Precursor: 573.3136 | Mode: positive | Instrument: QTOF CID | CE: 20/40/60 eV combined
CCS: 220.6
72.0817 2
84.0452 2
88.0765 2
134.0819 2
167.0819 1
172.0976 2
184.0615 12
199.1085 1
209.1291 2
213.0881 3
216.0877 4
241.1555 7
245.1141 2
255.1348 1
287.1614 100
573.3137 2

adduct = [2M+H]+
neutral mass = 286.1529
formula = C13H22N2O5
fragments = 287.1614 C13H23N2O5+; 241.1555 C12H21N2O3+; 184.0615 C8H10NO4+
groups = carboxylic acid, amide, lactam, methoxy
smiles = COCCC(NC(=O)C1CC(=O)N(C(C)C)C1)C(=O)O
